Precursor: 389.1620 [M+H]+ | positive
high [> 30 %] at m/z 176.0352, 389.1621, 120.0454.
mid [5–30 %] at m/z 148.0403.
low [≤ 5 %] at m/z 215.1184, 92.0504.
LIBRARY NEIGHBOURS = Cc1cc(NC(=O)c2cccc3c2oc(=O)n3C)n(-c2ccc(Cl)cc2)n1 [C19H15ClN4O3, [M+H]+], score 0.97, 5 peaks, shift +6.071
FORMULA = C22H20N4O3
FRAGMENTS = 176.0352 C9H6NO3+; 148.0403 C8H6NO2+; 120.0454 C7H6NO+
RDBE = 15
SMILES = CC1CC1c1cc(NC(=O)c2cccc3c2oc(=O)n3C)n(-c2ccccc2)n1
INSTRUMENT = Bruker timsTOF Pro 2
COLLISION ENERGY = 20/40/60 eV combined
CCS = 194.6
